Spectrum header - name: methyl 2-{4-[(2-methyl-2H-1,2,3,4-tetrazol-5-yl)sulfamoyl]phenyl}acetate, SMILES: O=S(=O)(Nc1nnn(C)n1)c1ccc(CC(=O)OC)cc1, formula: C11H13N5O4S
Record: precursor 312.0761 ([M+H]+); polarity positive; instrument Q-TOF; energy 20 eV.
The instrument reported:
91.0545:25[C7H7+] 106.0658:25 117.0582:47 133.0762:35 149.0602:53[C9H9O2+] 160.0869:29 162.0085:35[C2H4N5O2S+] 177.0664:47 188.0933:999 197.0270:590[C9H9O3S+] 213.0213:23[C9H9O4S+] 252.0553:61[C9H10N5O2S+] 312.0764:736[C11H14N5O4S+]
